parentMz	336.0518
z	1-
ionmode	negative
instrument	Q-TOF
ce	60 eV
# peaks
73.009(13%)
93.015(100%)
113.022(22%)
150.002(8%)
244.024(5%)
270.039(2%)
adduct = [M-H]-
neutral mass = 337.0584
precursor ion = C16H12F2NO3S-
fragments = 113.022 C6H3F2-; 93.015 C6H2F-; 73.009 C6H-
formula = C16H13F2NO3S
rdbe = 10
groups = carboxylic acid; amide; benzene ring; thiophene; aryl fluoride
smiles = O=C(Nc1sc2c(c1C(=O)O)CCCC2)c1c(F)cccc1F
